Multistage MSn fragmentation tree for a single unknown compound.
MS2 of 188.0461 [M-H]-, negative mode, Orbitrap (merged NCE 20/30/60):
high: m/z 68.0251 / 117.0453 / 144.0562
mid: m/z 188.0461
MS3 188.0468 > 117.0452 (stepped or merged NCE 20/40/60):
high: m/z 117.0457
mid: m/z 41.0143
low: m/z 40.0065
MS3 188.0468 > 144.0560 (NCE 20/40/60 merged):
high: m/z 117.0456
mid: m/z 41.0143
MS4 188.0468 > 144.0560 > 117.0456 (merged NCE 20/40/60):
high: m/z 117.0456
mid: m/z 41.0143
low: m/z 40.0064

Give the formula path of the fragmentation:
C9H6N3O2- -(CO2)-> C8H6N3- -(CHN)-> C7H5N2-
1. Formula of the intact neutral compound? C9H7N3O2
2. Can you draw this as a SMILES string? O=C(O)c1cccc(-n2cncn2)c1
